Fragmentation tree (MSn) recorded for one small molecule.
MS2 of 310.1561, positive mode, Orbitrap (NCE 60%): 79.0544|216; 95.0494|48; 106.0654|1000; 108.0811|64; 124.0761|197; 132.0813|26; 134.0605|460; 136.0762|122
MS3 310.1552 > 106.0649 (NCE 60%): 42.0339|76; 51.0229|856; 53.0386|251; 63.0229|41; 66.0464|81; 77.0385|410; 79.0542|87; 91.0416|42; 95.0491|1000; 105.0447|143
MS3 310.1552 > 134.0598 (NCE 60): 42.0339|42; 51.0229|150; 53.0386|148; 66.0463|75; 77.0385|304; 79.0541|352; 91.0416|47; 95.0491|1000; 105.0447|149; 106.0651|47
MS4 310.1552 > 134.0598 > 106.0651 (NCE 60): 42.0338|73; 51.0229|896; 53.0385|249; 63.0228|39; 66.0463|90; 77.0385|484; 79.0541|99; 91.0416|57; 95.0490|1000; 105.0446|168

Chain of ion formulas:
C18H20N3O2+ -(C11H12N2O2)-> C7H8N+
C18H20N3O2+ -(C10H12N2O)-> C8H8NO+ -(CO)-> C7H8N+
Q: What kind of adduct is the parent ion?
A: [M+H]+
Q: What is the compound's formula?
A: C18H19N3O2
Q: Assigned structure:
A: Cc1ccc(C(=O)N2Cc3ccccc3CC2C(N)=O)c(C)n1
